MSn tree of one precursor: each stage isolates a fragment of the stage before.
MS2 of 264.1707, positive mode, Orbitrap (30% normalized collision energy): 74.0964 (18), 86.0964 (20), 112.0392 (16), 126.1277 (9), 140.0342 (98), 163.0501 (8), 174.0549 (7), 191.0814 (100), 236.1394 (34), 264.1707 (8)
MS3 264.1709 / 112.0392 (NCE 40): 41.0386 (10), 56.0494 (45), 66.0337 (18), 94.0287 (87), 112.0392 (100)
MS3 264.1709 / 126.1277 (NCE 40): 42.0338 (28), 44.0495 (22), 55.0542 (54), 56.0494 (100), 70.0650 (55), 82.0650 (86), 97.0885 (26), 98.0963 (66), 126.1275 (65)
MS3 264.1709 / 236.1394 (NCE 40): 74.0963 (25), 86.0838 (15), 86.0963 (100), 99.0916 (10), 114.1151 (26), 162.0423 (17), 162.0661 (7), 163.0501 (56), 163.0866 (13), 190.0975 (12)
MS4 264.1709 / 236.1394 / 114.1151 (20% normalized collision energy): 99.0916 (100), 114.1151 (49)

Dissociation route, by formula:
C14H22N3O2+, minus C6H6N2O2 gives C8H16N+
C14H22N3O2+, minus C2H4 gives C12H18N3O2+, minus C6H4NO2 gives C6H14N2+
{"adduct": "[M+H]+", "formula": "C14H21N3O2", "smiles": "CCN(CC)C1CCN(C(=O)c2cccc(=O)[nH]2)C1"}
